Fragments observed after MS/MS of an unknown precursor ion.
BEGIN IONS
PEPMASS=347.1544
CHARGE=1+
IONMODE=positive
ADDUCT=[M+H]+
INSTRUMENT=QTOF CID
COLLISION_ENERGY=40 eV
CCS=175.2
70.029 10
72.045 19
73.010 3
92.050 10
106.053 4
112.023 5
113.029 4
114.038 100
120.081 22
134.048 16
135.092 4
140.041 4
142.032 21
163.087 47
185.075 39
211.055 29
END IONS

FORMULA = C17H22N4O2S
SMILES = CCC(NC(=O)N1CCOC(c2nc(C)cs2)C1)c1ccncc1
